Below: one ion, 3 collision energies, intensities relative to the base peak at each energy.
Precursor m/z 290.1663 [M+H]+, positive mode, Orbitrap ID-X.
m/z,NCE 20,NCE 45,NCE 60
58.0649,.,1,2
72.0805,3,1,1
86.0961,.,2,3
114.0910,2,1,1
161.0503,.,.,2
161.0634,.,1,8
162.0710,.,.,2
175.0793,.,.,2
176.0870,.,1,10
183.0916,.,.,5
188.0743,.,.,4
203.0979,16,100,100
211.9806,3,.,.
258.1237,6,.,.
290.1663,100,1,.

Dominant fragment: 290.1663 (C16H21FN3O+) at low energy, 203.0979 (C12H12FN2+) at high energy.
1. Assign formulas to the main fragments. 203.0979 C12H12FN2+
2. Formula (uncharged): C16H20FN3O
3. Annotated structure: CCN(C)C(=O)C(C)Nc1cc(C)nc2ccc(F)cc12
